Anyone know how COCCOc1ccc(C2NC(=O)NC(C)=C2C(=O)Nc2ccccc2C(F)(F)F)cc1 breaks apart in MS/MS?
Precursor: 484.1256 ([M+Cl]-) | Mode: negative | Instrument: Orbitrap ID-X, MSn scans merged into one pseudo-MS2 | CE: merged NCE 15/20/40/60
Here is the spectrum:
448.1487 (1.00) [C22H21F3N3O4-] 160.0376 (0.50) [C7H5F3N-] 41.9983 (0.29) [CNO-] 244.0979 (0.11) [C14H14NO3-] 185.0481 (0.11) 218.1189 (0.08) [C13H16NO2-] 405.1442 (0.08) [C21H20F3N2O3-] 144.0454 (0.07) [C9H6NO-]
